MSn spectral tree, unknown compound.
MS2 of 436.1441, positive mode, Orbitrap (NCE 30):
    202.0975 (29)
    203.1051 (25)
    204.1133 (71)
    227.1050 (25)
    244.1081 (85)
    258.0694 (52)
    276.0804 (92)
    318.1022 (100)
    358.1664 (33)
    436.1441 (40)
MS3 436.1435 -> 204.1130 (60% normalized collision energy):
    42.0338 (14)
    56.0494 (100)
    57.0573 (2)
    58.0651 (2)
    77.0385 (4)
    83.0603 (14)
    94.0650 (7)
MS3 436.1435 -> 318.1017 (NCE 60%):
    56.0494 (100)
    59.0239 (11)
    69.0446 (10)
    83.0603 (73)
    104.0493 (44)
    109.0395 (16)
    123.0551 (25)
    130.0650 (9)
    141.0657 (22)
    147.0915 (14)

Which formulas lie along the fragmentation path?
C22H22N5O3S+ -(C11H8N2O2S)-> C11H14N3O+
C22H22N5O3S+ -(C8H6O)-> C14H16N5O2S+
{"adduct": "[M+H]+", "formula": "C22H21N5O3S", "smiles": "c1cccc(Cc2nnc(SCC(=O)Nc3c(C)n(C)n(-c4ccccc4)c3=O)o2)c1"}
